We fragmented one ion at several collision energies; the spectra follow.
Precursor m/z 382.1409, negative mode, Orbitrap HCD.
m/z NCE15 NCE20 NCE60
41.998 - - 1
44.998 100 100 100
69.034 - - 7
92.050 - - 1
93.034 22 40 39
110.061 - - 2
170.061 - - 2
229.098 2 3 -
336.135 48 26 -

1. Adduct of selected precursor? [M+HCOO]-
2. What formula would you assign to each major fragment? 336.135 C19H18N3O3-, 93.034 C6H5O-
3. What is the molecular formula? C19H19N3O3
4. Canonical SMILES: Cc1noc(C)c1CC(=O)NCc1cccnc1Oc1ccccc1
5. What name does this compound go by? 2-(3,5-DIMETHYL-1,2-OXAZOL-4-YL)-N-[(2-PHENOXYPYRIDIN-3-YL)METHYL]ACETAMIDE
